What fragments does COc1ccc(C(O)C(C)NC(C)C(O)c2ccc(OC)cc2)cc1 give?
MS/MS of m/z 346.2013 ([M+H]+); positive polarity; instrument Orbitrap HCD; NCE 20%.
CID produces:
**Big peaks** 310.181 [C20H24NO2+]
**Mid-size peaks** 149.096 [C10H13O+], 164.107 [C10H14NO+], 328.191 [C20H26NO3+], 346.202 [C20H28NO4+]
**Small peaks** 121.065 [C8H9O+], 161.096 [C11H13O+], 188.107 [C12H14NO+]
